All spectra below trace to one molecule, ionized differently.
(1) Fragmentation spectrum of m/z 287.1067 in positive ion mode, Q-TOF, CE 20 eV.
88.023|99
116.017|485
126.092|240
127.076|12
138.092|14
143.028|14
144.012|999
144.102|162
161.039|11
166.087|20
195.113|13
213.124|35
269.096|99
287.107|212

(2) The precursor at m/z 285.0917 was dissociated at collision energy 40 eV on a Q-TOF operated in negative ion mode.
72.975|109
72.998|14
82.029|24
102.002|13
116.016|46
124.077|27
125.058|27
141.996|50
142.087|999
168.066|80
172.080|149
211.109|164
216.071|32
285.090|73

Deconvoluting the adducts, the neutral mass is 286.0994 from 287.1067 as [M+H]+, 286.0990 from 285.0917 as [M-H]-.
{"formula": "C12H18N2O4S", "fragments": "from the [M+H]+ precursor, 269.096 C12H17N2O3S+; 144.102 C7H14NO2+; 144.012 C5H6NO2S+; 126.092 C7H12NO+; 116.017 C4H6NOS+", "smiles": "O=C(CN1CSCC1=O)NC1CCC(C(=O)O)CC1"}
